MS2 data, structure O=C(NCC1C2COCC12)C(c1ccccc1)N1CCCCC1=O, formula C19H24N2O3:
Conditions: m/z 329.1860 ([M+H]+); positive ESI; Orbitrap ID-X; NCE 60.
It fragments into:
**dominant** 55.054 / 82.065 / 91.054 / 160.112 / 188.107
**intermediate** 56.050 / 105.034 / 117.070 / 143.086 / 145.065 / 145.101 / 170.097
